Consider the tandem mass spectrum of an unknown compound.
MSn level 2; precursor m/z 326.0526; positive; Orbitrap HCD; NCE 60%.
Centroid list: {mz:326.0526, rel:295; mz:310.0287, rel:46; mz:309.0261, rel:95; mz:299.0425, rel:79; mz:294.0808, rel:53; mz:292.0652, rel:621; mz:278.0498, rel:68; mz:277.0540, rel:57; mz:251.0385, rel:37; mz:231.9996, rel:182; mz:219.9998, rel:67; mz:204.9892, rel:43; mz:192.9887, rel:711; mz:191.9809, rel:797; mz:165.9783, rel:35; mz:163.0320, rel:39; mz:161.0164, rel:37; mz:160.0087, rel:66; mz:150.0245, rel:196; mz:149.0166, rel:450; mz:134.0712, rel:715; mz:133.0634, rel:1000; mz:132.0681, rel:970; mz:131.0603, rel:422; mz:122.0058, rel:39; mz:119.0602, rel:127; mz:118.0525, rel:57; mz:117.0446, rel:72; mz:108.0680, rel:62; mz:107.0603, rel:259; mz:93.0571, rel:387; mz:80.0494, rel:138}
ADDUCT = [M+H]+
FORMULA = C15H11N5S2
SMILES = Cc1ccncc1Nc1nc(-c2ccc3nsnc3c2)cs1
